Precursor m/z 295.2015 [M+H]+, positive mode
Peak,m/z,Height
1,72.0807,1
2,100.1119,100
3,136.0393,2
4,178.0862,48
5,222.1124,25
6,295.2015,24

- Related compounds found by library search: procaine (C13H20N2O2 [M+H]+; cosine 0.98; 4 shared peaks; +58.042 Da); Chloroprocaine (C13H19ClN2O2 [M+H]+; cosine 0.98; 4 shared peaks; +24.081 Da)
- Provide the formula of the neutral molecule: C16H26N2O3
- Which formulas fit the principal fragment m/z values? 222.1124 C12H16NO3+; 178.0862 C10H12NO2+; 100.1119 C6H14N+
- Annotated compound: proparacaine
- What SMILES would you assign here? CCCOc1ccc(C(=O)OCCN(CC)CC)cc1N
- Instrument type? Orbitrap ID-X
- Collision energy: 20% (normalized)
